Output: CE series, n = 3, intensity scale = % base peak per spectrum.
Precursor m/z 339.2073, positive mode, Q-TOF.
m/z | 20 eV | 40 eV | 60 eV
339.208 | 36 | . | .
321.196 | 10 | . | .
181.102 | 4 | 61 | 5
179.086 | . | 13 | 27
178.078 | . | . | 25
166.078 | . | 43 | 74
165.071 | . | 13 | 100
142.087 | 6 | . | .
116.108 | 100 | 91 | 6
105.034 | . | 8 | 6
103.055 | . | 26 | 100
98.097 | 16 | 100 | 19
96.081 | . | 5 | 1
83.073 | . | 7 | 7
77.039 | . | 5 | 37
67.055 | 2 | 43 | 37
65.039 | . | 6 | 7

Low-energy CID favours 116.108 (C6H14NO+), whereas high-energy CID favours 103.055 (C8H7+).
adduct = [M+H]+
fragments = 321.196 C21H25N2O+; 181.102 C14H13+; 179.086 C14H11+; 178.078 C14H10+; 166.078 C13H10+; 165.071 C13H9+; 116.108 C6H14NO+; 103.055 C8H7+
formula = C21H26N2O2
smiles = CN(CC1CC(O)C1)C(=O)NCC(c1ccccc1)c1ccccc1
